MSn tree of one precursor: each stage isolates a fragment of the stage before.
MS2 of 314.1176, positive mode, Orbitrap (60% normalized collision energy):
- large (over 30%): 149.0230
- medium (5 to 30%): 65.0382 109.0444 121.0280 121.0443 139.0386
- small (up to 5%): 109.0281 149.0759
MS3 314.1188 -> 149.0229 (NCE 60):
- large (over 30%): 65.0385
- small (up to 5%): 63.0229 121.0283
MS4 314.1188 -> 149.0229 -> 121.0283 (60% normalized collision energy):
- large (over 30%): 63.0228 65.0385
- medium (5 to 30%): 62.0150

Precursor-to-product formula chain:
C18H17FNO3+ -(C10H12FN)-> C8H5O3+ -(CO)-> C7H5O2+
1. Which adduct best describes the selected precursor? [M+H]+
2. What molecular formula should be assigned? C18H16FNO3
3. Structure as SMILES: O=C(NCC1(c2ccc(F)cc2)CC1)c1ccc2c(c1)OCO2
